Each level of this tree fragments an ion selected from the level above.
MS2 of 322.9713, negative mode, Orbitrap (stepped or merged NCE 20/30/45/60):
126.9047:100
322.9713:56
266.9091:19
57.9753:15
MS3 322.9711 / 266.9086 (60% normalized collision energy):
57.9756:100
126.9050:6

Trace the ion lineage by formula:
C9H12IN2OS-, minus C4H8 gives C5H4IN2OS-
- What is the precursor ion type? [M-H]-
- Formula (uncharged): C9H13IN2OS
- What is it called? 2-(butylsulfanyl)-5-iodo-6-methyl-4-pyrimidinol
- Candidate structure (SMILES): CCCCSc1nc(=O)c(I)c(C)[nH]1
